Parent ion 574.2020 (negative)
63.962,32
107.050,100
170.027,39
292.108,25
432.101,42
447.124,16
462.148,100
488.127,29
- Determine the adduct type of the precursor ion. [M-H]-
- Formula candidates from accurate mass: C22H40F6NO3PS2 (+0.2 ppm), C31H33N3O6S (+0.5 ppm), C26H34ClF4N5OS (-2.8 ppm), C33H31F2NO6 (-4.6 ppm); 268 CHNOPSFCl formulas within 5 ppm
- State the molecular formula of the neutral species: C31H33N3O6S
- Which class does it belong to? Benzenoids > Benzene and substituted derivatives > Benzenesulfonamides
- Structure, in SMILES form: COc1cc(C(=O)NS(=O)(=O)c2ccccc2C)ccc1Cc1cn(C)c2ccc(NC(=O)OC3CCCC3)cc12
- Common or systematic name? zafirlukast
- Instrument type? Orbitrap ID-X
- Energy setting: 45% (normalized)
